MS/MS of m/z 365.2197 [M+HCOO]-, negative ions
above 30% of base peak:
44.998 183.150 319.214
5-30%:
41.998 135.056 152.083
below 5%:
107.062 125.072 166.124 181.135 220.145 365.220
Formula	C17H28N4O2
Fragments	319.214 C17H27N4O2-; 183.150 C10H19N2O-; 135.056 C7H7N2O-
Groups	amide; piperidine; pyrazole
Smiles	Cc1[nH]nc(C)c1CC(=O)N1CCC(C(=O)NCC(C)C)CC1
Instrument	Orbitrap ID-X, MSn scans merged into one pseudo-MS2
Collision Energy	merged NCE 15/20/40/60
